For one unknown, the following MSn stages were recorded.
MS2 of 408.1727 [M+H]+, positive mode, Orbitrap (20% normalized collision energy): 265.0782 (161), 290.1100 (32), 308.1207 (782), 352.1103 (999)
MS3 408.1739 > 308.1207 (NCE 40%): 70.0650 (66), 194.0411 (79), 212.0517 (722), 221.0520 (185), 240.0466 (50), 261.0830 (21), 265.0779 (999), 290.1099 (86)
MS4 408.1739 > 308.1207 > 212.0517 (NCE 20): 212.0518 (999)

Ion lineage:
C20H24F2N3O4+ -(C5H8O2)-> C15H16F2N3O2+
FORMULA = C20H23F2N3O4
SMILES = COc1cc(C(=O)N2CCN(C(=O)OC(C)(C)C)CC2)nc2c(F)cc(F)cc12
